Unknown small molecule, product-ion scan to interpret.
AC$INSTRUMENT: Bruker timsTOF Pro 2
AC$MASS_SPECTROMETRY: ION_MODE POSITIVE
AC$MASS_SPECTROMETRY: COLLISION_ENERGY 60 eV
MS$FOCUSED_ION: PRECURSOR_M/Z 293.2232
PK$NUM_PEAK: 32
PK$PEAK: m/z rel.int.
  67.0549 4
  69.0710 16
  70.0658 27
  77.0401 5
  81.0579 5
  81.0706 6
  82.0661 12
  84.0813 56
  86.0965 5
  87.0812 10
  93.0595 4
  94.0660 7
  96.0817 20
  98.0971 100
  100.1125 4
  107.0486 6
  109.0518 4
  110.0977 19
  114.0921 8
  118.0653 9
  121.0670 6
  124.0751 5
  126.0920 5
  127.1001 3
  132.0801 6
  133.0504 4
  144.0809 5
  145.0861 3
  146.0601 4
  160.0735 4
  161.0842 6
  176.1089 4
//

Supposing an [M+H]+ ion, M works out to 293.2232 - 1.0073 = 292.2159 Da.
With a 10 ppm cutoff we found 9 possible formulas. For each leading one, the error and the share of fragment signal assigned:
C10H28N8S +0.5 ppm, 77%
C17H28N2O2 +2.9 ppm, 92%
C10H25FN8O +8.2 ppm, 87%
C12H26F2N6 -9.5 ppm, 73%
Of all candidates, C17H28N2O2 explains the product ions best (+2.9 ppm, RDBE 5).
Peak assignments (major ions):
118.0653 C8H8N+, loss of C9H21NO2
110.0977 C7H12N+, loss of C10H17NO2
98.0971 C6H12N+, loss of C11H17NO2
96.0817 C6H10N+, loss of C11H19NO2
87.0812 C5H11O+, loss of C12H18N2O
84.0813 C5H10N+, loss of C12H19NO2; tetrahydropyridinium (piperidine type)
82.0661 C5H8N+, loss of C12H21NO2
70.0658 C4H8N+, loss of C13H21NO2
69.0710 C5H9+, loss of C12H20N2O2
Everything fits 1-{4-[(3-methoxyphenyl)amino]piperidin-1-yl}-3-methylbutan-2-ol, C17H28N2O2, SMILES COc1cccc(NC2CCN(CC(O)C(C)C)CC2)c1.
